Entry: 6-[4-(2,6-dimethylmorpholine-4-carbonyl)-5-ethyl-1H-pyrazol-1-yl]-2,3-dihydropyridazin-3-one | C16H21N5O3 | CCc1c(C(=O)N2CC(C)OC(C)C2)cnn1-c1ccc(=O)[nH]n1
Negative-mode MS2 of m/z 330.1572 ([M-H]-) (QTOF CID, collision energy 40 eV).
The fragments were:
106.0665 (8), 117.0465 (6), 145.0393 (7), 161.0713 (46), 205.0621 (16), 236.1396 (100), 274.1565 (5), 330.1579 (69)
Collision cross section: 189.8
